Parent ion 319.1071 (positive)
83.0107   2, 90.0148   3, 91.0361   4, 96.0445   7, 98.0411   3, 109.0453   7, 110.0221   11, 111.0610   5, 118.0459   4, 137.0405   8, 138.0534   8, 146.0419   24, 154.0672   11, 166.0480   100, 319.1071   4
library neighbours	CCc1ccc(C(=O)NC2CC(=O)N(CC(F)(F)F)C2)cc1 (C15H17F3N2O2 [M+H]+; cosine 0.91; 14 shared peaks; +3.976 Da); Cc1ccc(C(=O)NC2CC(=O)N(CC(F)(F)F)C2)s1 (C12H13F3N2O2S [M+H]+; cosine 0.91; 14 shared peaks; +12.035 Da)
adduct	[M+H]+
formula	C14H14F4N2O2
fragments	166.0480 C6H7F3NO+; 138.0534 C5H7F3N+; 110.0221 C3H3F3N+
diagnostic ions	109.0453 = fluorobenzyl
groups	amide, lactam, benzene ring, trifluoromethyl, aryl fluoride
name	5-fluoro-2-methyl-N-[5-oxo-1-(2,2,2-trifluoroethyl)pyrrolidin-3-yl]benzamide
smiles	Cc1ccc(F)cc1C(=O)NC1CC(=O)N(CC(F)(F)F)C1
instrument	Bruker timsTOF Pro 2
collision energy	20/40/60 eV combined
ccs	169.3
